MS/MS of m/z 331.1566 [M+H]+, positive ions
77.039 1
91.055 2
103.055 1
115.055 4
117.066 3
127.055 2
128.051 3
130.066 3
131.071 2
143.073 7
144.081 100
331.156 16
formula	C20H18N4O
fragments	144.081 C10H10N+, 143.073 C10H9N+, 130.066 C9H8N+, 128.051 C9H6N+, 115.055 C9H7+
rdbe	14
groups	amide; benzene ring; indole; pyrazole
smiles	c1cccc2c1cc(C)n2CC(=O)Nc1ccc(-c2cc[nH]n2)cc1
instrument	Bruker timsTOF Pro 2
collision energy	stepped 20/40/60 eV
ccs	184.8
